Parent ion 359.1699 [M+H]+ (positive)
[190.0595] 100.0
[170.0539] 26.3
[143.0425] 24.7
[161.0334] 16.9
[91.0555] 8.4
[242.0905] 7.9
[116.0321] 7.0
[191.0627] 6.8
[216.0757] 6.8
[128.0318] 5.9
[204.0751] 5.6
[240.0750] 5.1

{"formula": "C16H21F3N4O2", "fragments": "242.0905 C11H11F3N3+; 240.0750 C11H9F3N3+; 204.0751 C8H9F3N3+; 190.0595 C7H7F3N3+", "name": "(2R,3S)-2-{1-[4-methyl-6-(trifluoromethyl)pyrimidin-2-yl]piperidin-4-yl}oxolane-3-carboxamide", "smiles": "Cc1cc(C(F)(F)F)nc(N2CCC(C3OCCC3C(N)=O)CC2)n1", "instrument": "Bruker timsTOF Pro 2", "collision_energy": "60 eV", "ccs": "175.2"}
